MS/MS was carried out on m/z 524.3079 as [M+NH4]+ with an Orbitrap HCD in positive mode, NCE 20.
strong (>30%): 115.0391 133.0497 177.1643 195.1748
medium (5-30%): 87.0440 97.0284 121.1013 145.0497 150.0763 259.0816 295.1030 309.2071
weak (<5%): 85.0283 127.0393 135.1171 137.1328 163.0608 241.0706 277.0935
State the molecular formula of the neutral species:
C24H42O11
Chemical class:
Prenol lipids / Terpene glycosides
Enter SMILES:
CC(O)C=CC1C(C)CC(OC2OC(COC3OCC(O)(CO)C3O)C(O)C(O)C2O)CC1(C)C
